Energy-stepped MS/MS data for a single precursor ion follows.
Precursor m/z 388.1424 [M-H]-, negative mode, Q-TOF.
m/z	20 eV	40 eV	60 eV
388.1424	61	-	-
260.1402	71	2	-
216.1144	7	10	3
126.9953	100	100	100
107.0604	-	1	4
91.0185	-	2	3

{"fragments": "260.1402 C14H18N3O2-; 216.1144 C12H14N3O-; 126.9953 C6H4ClO-", "formula": "C20H24ClN3O3", "smiles": "CC1Cc2c(C(=O)N3CCC(Oc4ccccc4Cl)CC3)n[nH]c2C(C)O1"}
